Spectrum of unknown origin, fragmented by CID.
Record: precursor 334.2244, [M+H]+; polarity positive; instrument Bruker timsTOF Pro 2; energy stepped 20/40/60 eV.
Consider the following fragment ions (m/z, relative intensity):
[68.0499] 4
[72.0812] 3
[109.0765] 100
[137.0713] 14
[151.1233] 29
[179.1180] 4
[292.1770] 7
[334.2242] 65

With [M+H]+ as the ion type, we get M = 334.2244 - 1.0073 = 333.2171.
Of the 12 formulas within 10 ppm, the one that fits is C17H27N5O2 (+1.9 ppm, RDBE 7).
Working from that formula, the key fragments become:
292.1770 C14H22N5O2+, loss of propene (C3H6)
179.1180 C10H15N2O+, loss of C7H13N3O
151.1233 C9H15N2+, loss of C8H13N3O2
137.0713 C7H9N2O+, loss of C10H19N3O
109.0765 C6H9N2+, loss of C11H19N3O2
72.0812 C4H10N+, loss of C13H18N4O2
68.0499 C4H6N+, loss of C13H22N4O2
Substructures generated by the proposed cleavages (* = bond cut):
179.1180 *C(=O)Cc1c(C)nn(C(C)C)c1C
151.1233 *Cc1c(C)nn(C(C)C)c1C
137.0713 *C(c1nc(C)no1)C(C)C
109.0765 *Cc1c(C)nn(*)c1C
Everything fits Cc1noc(C(NC(=O)Cc2c(C)nn(C(C)C)c2C)C(C)C)n1, a C17H27N5O2 molecule.
Mirror-image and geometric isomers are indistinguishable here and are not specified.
